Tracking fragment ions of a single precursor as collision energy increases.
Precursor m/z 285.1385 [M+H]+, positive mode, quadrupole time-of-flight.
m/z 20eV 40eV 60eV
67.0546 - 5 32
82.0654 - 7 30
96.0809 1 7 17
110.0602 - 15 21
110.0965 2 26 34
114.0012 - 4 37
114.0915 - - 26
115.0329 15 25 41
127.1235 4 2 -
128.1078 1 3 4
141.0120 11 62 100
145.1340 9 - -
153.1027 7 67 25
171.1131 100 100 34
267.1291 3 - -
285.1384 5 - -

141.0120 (C5H5N2OS+) becomes the base peak at high energy, while 171.1131 (C8H15N2O2+) holds that role at low energy.
FORMULA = C12H20N4O2S
SMILES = Cc1csc(NC(=O)NCC2(O)CCN(C)CC2)n1
